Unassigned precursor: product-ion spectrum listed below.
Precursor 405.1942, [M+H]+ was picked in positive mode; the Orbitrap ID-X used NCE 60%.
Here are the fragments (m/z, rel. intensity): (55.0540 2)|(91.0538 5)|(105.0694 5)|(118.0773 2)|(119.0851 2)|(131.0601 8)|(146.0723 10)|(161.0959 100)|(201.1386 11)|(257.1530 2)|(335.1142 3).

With [M+H]+ as the ion type, we get M = 405.1942 - 1.0073 = 404.1869.
formula_candidates=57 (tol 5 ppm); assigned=C20H28N4O3S; error=-3.2 ppm; rdbe=9
Breaking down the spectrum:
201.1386 C13H17N2+, loss of C7H12N2O3S
161.0959 C11H13O+, loss of C9H16N4O2S
Fragmentation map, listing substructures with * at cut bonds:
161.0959 *C(=O)c1ccc(C(C)(C)C)cc1
Pretty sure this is Cn1cc(S(=O)(=O)N2CCCN(C(=O)c3ccc(C(C)(C)C)cc3)CC2)cn1 - formula checks out as C20H28N4O3S.
